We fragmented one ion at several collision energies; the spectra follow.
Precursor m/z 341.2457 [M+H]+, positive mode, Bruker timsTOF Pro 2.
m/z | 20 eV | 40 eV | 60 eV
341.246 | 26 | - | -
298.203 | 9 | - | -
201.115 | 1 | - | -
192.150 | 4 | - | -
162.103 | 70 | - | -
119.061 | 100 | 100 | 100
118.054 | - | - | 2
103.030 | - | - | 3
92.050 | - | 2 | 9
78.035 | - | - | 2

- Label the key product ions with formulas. 162.103 C9H12N3+; 119.061 C7H7N2+
- State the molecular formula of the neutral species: C19H28N6
- Structure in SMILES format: CN(Cc1cc(C#N)n(C)c1)CC1CCCN(C)C1c1ccnn1C
